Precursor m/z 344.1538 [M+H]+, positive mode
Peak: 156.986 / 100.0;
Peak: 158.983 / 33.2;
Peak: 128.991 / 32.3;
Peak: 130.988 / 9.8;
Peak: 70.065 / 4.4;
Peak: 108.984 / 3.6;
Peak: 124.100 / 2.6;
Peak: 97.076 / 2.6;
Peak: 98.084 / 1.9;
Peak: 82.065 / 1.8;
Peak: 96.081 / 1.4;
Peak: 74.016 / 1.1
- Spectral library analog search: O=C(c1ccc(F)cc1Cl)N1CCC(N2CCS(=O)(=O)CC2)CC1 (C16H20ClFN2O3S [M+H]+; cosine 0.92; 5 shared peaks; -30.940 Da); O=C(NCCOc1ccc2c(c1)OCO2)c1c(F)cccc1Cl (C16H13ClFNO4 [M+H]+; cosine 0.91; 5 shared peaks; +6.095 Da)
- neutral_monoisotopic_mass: 343.1463
- Suggest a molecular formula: C16H23ClFN3O2
- Detected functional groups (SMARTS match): amide, alcohol, tertiary amine, benzene ring, piperazine, aryl fluoride, aryl chloride
- Propose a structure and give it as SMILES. CN1CCN(CC(O)CN(C)C(=O)c2cccc(F)c2Cl)CC1
- Can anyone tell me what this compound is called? 2-chloro-3-fluoro-N-[2-hydroxy-3-(4-methylpiperazin-1-yl)propyl]-N-methylbenzamide
- MS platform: Bruker timsTOF Pro 2
- Energy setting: 60 eV
- Collision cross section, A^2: 174.6
